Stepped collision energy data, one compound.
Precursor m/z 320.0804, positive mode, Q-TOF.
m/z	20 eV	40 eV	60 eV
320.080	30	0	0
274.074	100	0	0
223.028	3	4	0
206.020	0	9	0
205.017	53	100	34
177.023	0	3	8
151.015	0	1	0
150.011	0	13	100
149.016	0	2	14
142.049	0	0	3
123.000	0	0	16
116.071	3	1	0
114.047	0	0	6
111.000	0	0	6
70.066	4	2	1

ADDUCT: [M+H]+
FORMULA: C15H14ClN3O3
SMILES: O=C(O)C1CCCN1C(=O)c1cc(-c2ccc(Cl)cc2)n[nH]1
